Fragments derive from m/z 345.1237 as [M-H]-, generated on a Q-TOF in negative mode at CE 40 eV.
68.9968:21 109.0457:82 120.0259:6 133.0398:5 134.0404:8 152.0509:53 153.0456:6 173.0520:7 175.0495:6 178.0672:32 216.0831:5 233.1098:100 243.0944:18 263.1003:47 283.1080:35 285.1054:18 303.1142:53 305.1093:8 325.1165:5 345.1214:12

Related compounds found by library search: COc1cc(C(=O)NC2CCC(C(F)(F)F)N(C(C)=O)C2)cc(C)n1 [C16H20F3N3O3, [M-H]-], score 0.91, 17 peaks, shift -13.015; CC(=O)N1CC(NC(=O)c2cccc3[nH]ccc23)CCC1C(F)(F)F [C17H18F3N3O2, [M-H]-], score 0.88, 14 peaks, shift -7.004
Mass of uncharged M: 346.1304
Which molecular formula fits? C16H18F4N2O2
Key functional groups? amide, benzene ring, piperidine, trifluoromethyl, aryl fluoride
Structure, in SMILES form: CC(=O)N1CC(NC(=O)c2cc(F)ccc2C)CCC1C(F)(F)F
Name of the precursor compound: N-[1-acetyl-6-(trifluoromethyl)piperidin-3-yl]-5-fluoro-2-methylbenzamide
